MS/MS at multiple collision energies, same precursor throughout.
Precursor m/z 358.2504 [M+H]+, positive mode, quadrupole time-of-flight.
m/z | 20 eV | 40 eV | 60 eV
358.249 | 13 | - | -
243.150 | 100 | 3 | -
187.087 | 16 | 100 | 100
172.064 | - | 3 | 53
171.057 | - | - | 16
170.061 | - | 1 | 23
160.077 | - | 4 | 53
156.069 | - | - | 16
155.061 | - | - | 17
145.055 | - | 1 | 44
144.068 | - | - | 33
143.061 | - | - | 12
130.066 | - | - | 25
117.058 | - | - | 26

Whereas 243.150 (C15H19N2O+) is the most intense fragment under gentle conditions, 187.087 (C11H11N2O+) prevails under harsh ones.
Q: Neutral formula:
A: C21H31N3O2
Q: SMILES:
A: COc1cccc(-c2nn(C(C)(C)C)cc2CN2CC(C)C(CO)C2)c1
